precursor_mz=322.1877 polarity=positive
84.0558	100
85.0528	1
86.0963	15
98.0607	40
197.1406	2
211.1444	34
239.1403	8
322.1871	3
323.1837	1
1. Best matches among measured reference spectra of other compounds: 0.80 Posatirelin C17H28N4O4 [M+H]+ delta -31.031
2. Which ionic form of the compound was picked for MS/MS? [M+H]+
3. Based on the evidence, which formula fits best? C15H23N5O3
4. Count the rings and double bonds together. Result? 7
5. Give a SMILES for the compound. CC(C)CC(NC(=O)C1CCC(=O)N1C)C(=O)Nc1cc[nH]n1
6. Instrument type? Bruker timsTOF Pro 2
7. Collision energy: 20 eV
8. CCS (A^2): 181.6
